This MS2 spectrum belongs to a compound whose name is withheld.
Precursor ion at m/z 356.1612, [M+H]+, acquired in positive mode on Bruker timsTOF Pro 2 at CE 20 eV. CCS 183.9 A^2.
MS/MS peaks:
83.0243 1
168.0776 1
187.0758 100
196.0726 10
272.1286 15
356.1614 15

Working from [M+H]+: M = 356.1612 - 1.0073 = 355.1539 Da.
The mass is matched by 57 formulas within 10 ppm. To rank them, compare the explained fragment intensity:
C12H21N9O2S +0.1 ppm, 100%
C19H21N3O4 +2.0 ppm, 100%
C14H22ClN7O2 +4.4 ppm, 100%
C13H22N7O3P +4.9 ppm, 100%
C12H18FN9O3 +6.4 ppm, 100%
Candidate C19H21N3O4 preferred (+2.0 ppm, RDBE 11); candidates such as C12H21N9O2S achieve the same coverage only with more heteroatom kinds.
Major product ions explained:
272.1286 C16H18NO3+, loss of C3H4N2O
196.0726 C8H10N3O3+, loss of C11H12O
187.0758 C12H11O2+, loss of C7H11N3O2
Matched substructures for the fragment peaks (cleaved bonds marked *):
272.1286 *C1CC(O)CN1C(=O)c1oc2c(C)ccc(C)c2c1C
196.0726 *C(=O)N1CC(O)CC1c1nc(C)no1
187.0758 *C(=O)c1oc2c(C)ccc(C)c2c1C
Conclusion: (3R,5R)-5-(3-methyl-1,2,4-oxadiazol-5-yl)-1-(3,4,7-trimethyl-1-benzofuran-2-carbonyl)pyrrolidin-3-ol, C19H21N3O4, C1C(O)CC(c2nc(C)no2)N1C(=O)c1oc2c(C)ccc(C)c2c1C.
